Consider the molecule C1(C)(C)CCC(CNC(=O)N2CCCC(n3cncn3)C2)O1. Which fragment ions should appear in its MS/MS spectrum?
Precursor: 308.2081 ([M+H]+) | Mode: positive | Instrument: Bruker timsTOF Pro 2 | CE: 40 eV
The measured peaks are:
strong (>30%): 84.081 179.095
medium (5-30%): 95.085 153.114
